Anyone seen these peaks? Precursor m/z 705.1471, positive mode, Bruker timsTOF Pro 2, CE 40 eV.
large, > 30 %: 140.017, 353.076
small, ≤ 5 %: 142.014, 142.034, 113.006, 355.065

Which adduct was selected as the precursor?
[2M+H]+
Give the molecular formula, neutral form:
C16H14F2N2O3S
What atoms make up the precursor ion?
C32H29F4N4O6S2+
Predicted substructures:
amide; tertiary amine; benzene ring; pyrrolidine; thiophene; aryl fluoride
Can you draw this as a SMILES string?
NC(=O)c1csc(CN2CC3Oc4c(F)ccc(F)c4OC3C2)c1
